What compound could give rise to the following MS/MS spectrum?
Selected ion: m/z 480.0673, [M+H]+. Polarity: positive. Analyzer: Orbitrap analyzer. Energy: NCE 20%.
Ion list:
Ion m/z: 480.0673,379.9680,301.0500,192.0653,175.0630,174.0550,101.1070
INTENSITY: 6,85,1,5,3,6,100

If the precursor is [M+H]+, then M = 480.0673 - 1.0073 = 479.0600 Da.
The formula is C21H23BrClN3O3 (-2.3 ppm, RDBE 11).
Sub-formulas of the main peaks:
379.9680 C16H12BrClNO3+, loss of C5H12N2
192.0653 C10H10NO3+, loss of C11H14BrClN2
174.0550 C10H8NO2+, loss of C11H16BrClN2O
101.1070 C5H13N2+, loss of C16H11BrClNO3
Give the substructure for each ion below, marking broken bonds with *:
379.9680 *C(=O)c1ccccc1NC(=O)C(C)Oc1ccc(Cl)cc1Br
192.0653 *OC(C)C(=O)Nc1ccccc1C(*)=O
174.0550 *C(=O)c1ccccc1NC(=O)C(*)C
101.1070 *N1CCN(C)CC1
With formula C21H23BrClN3O3, the structure that explains the spectrum is N1(C)CCN(C(=O)c2ccccc2NC(=O)C(C)Oc2ccc(Cl)cc2Br)CC1.
